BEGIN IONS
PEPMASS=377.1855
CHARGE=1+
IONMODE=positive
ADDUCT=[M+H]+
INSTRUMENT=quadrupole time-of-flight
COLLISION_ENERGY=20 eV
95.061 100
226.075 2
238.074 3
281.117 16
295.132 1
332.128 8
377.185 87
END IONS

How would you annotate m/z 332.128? C16H19ClN5O+
Which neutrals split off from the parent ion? C2H7N (dimethylamine or ethylamine) to 332.128
Neutral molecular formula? C18H25ClN6O
Which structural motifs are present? amide; tertiary amine; aniline nitrogen; pyridine; pyrazole; aryl chloride
Best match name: 5-chloro-N,N-dimethyl-6-{4-[(1-methyl-1H-pyrazol-4-yl)methyl]-1,4-diazepan-1-yl}pyridine-3-carboxamide
Best-matching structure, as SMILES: CN(C)C(=O)c1cnc(N2CCCN(Cc3cnn(C)c3)CC2)c(Cl)c1
